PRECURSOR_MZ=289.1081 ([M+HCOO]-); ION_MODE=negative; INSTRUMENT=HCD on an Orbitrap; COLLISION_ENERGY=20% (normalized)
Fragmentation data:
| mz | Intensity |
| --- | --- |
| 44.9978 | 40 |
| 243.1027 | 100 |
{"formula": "C15H16O3", "fragments": "243.1027 C15H15O3-", "np_class": "Shikimates and Phenylpropanoids / Stilbenoids / Monomeric stilbenes", "smiles": "COc1cc(O)cc(CCc2ccccc2O)c1", "name": "Batatasin IV", "main_genus": "Dioscorea"}
